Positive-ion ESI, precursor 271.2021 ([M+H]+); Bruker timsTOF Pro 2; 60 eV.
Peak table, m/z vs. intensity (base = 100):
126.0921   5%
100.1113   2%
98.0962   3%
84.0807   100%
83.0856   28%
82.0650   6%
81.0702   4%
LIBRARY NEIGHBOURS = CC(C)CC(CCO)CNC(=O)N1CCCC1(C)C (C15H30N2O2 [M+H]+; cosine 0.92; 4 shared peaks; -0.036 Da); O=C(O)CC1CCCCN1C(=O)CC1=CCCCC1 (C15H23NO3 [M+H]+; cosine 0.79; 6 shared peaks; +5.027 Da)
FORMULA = C14H26N2O3
FRAGMENTS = 126.0921 C7H12NO+; 98.0962 C6H12N+; 84.0807 C5H10N+; 83.0856 C6H11+; 82.0650 C5H8N+; 81.0702 C6H9+
SMILES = CCC(CC)(CNC(=O)N1CCCC1(C)C)C(=O)O
